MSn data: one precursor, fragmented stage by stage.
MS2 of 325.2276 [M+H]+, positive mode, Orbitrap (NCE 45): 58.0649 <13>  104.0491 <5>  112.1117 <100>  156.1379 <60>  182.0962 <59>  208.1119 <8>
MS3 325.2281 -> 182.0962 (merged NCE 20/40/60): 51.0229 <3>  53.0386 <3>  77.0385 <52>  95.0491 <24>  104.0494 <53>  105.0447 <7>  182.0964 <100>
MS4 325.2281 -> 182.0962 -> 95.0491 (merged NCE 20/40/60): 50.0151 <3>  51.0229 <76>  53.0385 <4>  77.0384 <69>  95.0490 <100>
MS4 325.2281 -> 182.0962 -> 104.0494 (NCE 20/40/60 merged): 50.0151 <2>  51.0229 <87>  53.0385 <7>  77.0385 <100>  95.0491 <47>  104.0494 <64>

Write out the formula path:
C21H29N2O+ -(C8H17NO)-> C13H12N+ -(C6H6)-> C7H6N+
Formula	C21H28N2O
Smiles	OC(CN1CCCCCC1)CN(c1ccccc1)c1ccccc1
